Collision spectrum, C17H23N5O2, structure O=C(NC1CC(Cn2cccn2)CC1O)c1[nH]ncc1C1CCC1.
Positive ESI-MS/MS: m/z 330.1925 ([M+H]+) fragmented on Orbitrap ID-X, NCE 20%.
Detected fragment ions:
m/e: 69.0444,147.0913,165.0545,187.0613,244.1441,262.1547,312.1818,330.1919
Abundance: 29,73,12,14,22,12,100,27
assignment: C3H5N2+,C9H11N2+,-,-,C14H18N3O+,C14H20N3O2+,C17H22N5O+,C17H24N5O2+
